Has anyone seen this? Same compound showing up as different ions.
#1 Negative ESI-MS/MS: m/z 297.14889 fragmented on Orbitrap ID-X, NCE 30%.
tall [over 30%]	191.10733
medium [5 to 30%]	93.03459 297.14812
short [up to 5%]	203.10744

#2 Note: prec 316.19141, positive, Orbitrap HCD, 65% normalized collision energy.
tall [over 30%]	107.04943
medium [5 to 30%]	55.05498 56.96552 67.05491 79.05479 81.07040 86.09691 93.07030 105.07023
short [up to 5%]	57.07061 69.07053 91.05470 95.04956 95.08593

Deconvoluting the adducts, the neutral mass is 298.1562 from 297.14889 as [M-H]-; 298.1576 from 316.19141 as [M+NH4]+.
- So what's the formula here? C19H22O3
- Which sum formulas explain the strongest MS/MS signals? from the [M+NH4]+ precursor, 107.04943 C7H7O+; 105.07023 C8H9+; 81.07040 C6H9+; 79.05479 C6H7+; 67.05491 C5H7+
- NP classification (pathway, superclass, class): Shikimates and Phenylpropanoids / Diarylheptanoids / Linear diarylheptanoids
- Substance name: Acerogenin G
- Predicted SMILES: O=C(CCCCc1ccc(O)cc1)CCc1ccc(O)cc1
